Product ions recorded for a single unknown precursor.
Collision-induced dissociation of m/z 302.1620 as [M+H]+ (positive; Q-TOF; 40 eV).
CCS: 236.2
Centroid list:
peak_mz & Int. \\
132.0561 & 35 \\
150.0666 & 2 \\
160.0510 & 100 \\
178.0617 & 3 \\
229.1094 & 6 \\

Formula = C15H19N5O2
Groups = amide, pyridine, pyrrolidine, imidazole
Smiles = CN(C)C(=O)C1CCCN1C(=O)c1ccnc2c1ncn2C
